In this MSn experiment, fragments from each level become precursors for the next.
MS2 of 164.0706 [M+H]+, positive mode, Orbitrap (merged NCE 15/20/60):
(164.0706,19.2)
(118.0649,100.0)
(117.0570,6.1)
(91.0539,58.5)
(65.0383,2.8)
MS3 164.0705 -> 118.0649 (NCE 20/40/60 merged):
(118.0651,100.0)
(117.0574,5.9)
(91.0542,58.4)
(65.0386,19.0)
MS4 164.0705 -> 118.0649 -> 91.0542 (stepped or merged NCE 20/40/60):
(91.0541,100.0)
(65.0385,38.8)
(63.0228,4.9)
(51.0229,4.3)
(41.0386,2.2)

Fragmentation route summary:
C9H10NO2+ -(CH2O2)-> C8H8N+ -(CHN)-> C7H7+
{"formula": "C9H9NO2", "smiles": "O=C(O)C1CNc2ccccc21", "name": "Indoline-3-carboxylic acid"}
